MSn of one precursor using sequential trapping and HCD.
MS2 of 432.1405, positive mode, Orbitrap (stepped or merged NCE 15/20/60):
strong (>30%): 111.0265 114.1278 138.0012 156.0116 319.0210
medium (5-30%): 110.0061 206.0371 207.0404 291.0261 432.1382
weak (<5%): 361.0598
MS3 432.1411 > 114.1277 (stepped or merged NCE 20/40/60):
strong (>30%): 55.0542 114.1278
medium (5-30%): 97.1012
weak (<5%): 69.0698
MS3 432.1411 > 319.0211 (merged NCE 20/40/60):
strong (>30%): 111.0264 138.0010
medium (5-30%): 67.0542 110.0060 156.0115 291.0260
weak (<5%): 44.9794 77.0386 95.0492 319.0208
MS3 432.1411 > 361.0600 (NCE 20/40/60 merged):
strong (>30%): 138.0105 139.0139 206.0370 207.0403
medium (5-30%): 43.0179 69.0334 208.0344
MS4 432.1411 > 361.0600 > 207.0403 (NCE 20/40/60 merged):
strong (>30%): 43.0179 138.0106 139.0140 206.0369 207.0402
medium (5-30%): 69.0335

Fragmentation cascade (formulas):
C21H26N3O3S2+ -(C14H10N2O3S2)-> C7H16N+
C21H26N3O3S2+ -(C7H15N)-> C14H11N2O3S2+
ADDUCT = [M]+
FORMULA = C21H26N3O3S2+
SMILES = CCC1CCCCN1C(=O)C[N+]1=C2C=CSC2C(=O)N(CCc2cccs2)C1=O
